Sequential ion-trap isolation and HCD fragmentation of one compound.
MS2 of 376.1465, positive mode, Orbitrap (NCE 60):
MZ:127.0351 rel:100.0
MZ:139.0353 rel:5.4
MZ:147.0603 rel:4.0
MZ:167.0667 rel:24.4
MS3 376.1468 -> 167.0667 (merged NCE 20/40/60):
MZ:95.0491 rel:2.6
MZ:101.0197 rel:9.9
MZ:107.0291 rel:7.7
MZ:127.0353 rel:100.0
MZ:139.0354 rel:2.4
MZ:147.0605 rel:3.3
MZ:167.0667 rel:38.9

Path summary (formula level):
C19H20F2N3O3+ -(C9H11N3O3)-> C10H9F2+
Question: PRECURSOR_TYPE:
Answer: [M+H]+
Question: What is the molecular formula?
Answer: C19H19F2N3O3
Question: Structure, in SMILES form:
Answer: O=C(NCc1nc2c(c(=O)[nH]1)COCC2)C1(c2c(F)cccc2F)CCC1
